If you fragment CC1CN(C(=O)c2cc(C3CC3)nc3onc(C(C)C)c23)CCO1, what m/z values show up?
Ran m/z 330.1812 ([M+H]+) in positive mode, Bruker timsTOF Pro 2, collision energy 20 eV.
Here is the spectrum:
> 30 %: 230.0930 [C12H12N3O2+], 288.1349 [C15H18N3O3+] | 5–30 %: 260.1396 [C14H18N3O2+], 330.1814 [C18H24N3O3+] | ≤ 5 %: 187.0510 [C10H7N2O2+], 217.0978 [C12H13N2O2+], 229.0974 [C13H13N2O2+], 231.0773 [C12H11N2O3+], 244.1084 [C13H14N3O2+], 270.1241 [C15H16N3O2+]
CCS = 181.8
